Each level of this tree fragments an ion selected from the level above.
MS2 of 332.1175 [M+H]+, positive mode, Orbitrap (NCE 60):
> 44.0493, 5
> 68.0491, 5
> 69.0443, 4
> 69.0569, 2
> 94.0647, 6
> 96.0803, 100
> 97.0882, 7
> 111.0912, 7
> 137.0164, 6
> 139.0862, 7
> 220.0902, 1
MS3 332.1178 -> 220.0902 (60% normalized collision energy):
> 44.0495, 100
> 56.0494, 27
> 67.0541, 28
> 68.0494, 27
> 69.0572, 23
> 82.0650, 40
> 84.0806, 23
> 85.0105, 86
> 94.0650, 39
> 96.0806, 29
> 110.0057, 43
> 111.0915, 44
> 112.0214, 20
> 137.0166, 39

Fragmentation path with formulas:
C15H18N5O2S+ -(C4H4N2O2)-> C11H14N3S+
formula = C15H17N5O2S
smiles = Cc1noc(C2CCCCN2Cc2nc(-c3cccs3)no2)n1
name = 2-(3-METHYL-1,2,4-OXADIAZOL-5-YL)-1-{[3-(THIOPHEN-2-YL)-1,2,4-OXADIAZOL-5-YL]METHYL}PIPERIDINE
